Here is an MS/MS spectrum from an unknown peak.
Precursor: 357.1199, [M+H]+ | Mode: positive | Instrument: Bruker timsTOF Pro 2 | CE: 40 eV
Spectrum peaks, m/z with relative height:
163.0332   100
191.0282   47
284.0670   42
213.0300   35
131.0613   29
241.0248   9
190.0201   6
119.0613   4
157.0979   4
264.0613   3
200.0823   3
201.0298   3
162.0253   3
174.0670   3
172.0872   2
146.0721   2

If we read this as [M+H]+, the neutral should be 357.1199 - 1.0073 = 356.1126 Da.
10 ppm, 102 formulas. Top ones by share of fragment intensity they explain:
C10H16N10O3S -0.4 ppm, 100%
C16H22FN2O2PS +0.7 ppm, 100%
C9H18ClFN8O4 +0.7 ppm, 100%
C15H18F2N4O2S +2.2 ppm, 100%
Coverage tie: C15H18F2N4O2S and C10H16N10O3S. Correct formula C15H18F2N4O2S, mass error +2.2 ppm, RDBE 8.
Assigned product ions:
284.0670 C12H12F2N3OS+, loss of C3H7NO
241.0248 C10H7F2N2OS+, loss of C5H12N2O
213.0300 C9H7F2N2S+, loss of C6H12N2O2
200.0823 C11H10N3O+, loss of C4H9F2NOS
157.0979 C7H13N2O2+, loss of C8H6F2N2S
Spectrum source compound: c1(SC(F)F)nc2ccccc2n1CC(=O)NC(C)C(=O)NCC, C15H18F2N4O2S.
